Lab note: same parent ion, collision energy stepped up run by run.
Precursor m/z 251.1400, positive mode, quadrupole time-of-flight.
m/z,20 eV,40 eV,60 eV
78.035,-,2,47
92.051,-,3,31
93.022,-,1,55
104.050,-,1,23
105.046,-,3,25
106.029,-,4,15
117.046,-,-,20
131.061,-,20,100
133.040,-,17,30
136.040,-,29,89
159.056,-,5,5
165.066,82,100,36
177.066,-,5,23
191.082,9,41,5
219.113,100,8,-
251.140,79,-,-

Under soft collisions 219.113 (C12H15N2O2+) leads; under hard collisions 131.061 (C8H7N2+) leads.
{"adduct": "[M+H]+", "fragments": "219.113 C12H15N2O2+; 191.082 C10H11N2O2+; 177.066 C9H9N2O2+; 165.066 C8H9N2O2+; 136.040 C7H6NO2+; 133.040 C7H5N2O+; 131.061 C8H7N2+; 117.046 C7H5N2+", "formula": "C13H18N2O3", "smiles": "COC(=O)c1ccc(N2CCC(OC)CC2)nc1"}
